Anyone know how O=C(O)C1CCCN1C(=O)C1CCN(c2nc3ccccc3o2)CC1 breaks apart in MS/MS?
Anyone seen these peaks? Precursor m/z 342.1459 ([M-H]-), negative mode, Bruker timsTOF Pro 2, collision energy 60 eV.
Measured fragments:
93.0356 | 4
107.0367 | 6
114.0559 | 67
118.0298 | 15
122.0621 | 2
132.0331 | 75
133.0406 | 100
159.0555 | 3
